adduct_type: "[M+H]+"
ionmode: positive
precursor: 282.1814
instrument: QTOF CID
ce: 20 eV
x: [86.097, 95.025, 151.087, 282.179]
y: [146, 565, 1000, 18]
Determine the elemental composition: C14H23N3O3
Best-matching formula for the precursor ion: C14H24N3O3+
Anyone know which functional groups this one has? carboxylic acid, amide, pyrazole
In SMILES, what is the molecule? CCCC(C)(NC(=O)c1cnn(C(C)(C)C)c1)C(=O)O
